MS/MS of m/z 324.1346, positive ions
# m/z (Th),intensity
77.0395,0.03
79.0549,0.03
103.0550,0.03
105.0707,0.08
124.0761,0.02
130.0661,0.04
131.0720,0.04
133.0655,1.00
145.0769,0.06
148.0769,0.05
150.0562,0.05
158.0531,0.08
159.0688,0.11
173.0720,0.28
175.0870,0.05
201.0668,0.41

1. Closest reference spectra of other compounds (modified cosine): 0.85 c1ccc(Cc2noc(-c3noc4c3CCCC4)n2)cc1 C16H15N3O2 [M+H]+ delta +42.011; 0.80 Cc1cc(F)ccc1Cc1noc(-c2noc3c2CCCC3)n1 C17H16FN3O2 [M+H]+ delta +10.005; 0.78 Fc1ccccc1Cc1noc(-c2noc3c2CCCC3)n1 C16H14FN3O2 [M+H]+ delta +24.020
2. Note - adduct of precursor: [M+H]+
3. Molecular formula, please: C18H17N3O3
4. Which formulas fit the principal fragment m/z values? 201.0668 C11H9N2O2+, 173.0720 C10H9N2O+, 133.0655 C9H9O+
5. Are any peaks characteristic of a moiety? 77.0395 = phenyl
6. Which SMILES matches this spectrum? c1cc2c(cc1Cc1noc(-c3noc4c3CCCC4)n1)CCO2
7. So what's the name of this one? 3-{3-[(2,3-dihydro-1-benzofuran-5-yl)methyl]-1,2,4-oxadiazol-5-yl}-4,5,6,7-tetrahydro-1,2-benzoxazole
8. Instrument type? Bruker timsTOF Pro 2
9. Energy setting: 40 eV
10. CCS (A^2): 179.8
